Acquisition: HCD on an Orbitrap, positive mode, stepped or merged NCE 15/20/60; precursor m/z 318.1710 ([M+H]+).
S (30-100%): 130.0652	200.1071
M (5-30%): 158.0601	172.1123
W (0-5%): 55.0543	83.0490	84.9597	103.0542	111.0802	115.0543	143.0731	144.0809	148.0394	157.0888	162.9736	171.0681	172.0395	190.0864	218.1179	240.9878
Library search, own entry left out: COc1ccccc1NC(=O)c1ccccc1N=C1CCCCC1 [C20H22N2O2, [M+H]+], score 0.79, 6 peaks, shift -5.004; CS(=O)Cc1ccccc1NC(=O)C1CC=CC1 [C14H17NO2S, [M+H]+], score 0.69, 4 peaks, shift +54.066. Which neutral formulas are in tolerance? C18H23NO4 (+3.2 ppm), C16H25F2NOS (+3.9 ppm), C8H21F2N7O4 (+4.5 ppm); 14 CHNOPSFCl formulas within 5 ppm. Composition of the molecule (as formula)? C18H23NO4. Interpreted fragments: 200.1071 C13H14NO+; 172.1123 C12H14N+; 158.0601 C10H8NO+; 144.0809 C10H10N+; 143.0731 C10H9N+; 130.0652 C9H8N+. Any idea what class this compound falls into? Organoheterocyclic compounds / Indoles and derivatives. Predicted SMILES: CCCN1C(=O)C(O)(C2COC(C)(C)CC2=O)c2ccccc21.
